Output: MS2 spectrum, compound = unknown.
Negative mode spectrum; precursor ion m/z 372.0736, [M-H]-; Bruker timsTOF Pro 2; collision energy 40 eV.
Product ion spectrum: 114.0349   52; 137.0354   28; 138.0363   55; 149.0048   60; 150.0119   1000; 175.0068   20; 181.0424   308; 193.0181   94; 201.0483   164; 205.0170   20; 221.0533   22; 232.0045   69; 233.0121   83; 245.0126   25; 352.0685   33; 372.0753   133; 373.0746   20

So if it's [M-H]-, the molecule itself is 372.0736 + 1.0073 = 373.0809 Da.
formula_candidates=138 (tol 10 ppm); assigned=C16H15ClF3N3O2; error=+1.0 ppm; rdbe=9
Main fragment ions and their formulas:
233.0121 C11H6ClN2O2-, loss of C5H8F3N
232.0045 C11H5ClN2O2-, loss of C5H9F3N
201.0483 C8H7F2N2O2-, loss of C8H7ClFN
138.0363 C7H5FNO-, loss of C9H9ClF2N2O
114.0349 C8H4N-, loss of C8H10ClF3N2O2
Product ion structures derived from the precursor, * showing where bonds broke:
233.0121 *C(=O)C(*)NC(=O)c1cc2cc(Cl)ccc2[nH]1
232.0045 *C(=O)C(*)NC(=O)c1cc2cc(Cl)ccc2[nH]1
114.0349 *c1ccc2[nH]c(*)cc2c1
Identification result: 5-chloro-N-[2-oxo-1-(2,2,2-trifluoroethyl)piperidin-3-yl]-1H-indole-2-carboxamide (C16H15ClF3N3O2) with SMILES O=C(NC1CCCN(CC(F)(F)F)C1=O)c1cc2cc(Cl)ccc2[nH]1.
